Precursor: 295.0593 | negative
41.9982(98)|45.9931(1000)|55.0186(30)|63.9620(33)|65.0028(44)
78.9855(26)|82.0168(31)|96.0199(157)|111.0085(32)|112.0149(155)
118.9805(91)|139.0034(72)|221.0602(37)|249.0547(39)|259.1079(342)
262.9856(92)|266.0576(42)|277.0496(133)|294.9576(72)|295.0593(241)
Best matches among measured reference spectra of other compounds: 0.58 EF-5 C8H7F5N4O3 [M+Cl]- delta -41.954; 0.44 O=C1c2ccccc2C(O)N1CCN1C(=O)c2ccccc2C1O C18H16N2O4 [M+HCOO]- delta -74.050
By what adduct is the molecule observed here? [M+Cl]-
Determine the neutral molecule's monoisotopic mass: 260.0909
Which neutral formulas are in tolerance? C8H16F3N2O2P (-1.0 ppm), C7H12F4N4O2 (+1.0 ppm), C10H14F2N4S (-3.2 ppm), C12H12N4O3 (-4.0 ppm), C6H17ClN4O5 (+4.4 ppm); 13 CHNOPSFCl formulas within 5 ppm
Composition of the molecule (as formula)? C12H12N4O3
Molecular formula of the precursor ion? C12H12ClN4O3-
State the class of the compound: Organic nitro compounds
SMILES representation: c1ccccc1CNC(=O)Cn1ccnc1[N+](=O)[O-]
Record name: Benznidazole
Which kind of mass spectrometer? Orbitrap ID-X, MSn scans merged into one pseudo-MS2
Which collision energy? stepped or merged NCE 15/20/40/60
